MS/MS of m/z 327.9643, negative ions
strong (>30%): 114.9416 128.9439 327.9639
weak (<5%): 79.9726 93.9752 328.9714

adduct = [M-H]-
candidate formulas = C10H13Cl2NO3S2 (+0.6 ppm), C6H11ClF2NO6PS (+4.4 ppm), C7H12ClF3NO2PS2 (+8.5 ppm), C10H4ClN3O8 (+8.8 ppm), C10H5Cl2F4N3O (-9.1 ppm); 74 CHNOPSFCl formulas within 10 ppm
formula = C10H13Cl2NO3S2
smiles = COCC(NS(=O)(=O)c1cc(Cl)sc1Cl)C1CC1
instrument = Bruker timsTOF Pro 2
collision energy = 20/40/60 eV combined
ccs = 164.0
